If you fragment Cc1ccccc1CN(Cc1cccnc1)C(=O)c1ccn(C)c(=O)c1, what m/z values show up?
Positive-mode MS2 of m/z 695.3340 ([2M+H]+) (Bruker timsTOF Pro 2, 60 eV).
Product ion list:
[94.066, 23.8]|[105.071, 31.1]|[107.062, 3.2]|[136.040, 5.6]|[242.091, 5.0]|[242.096, 2.4]|[255.114, 14.0]|[348.171, 100.0]
CCS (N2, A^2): 257.4
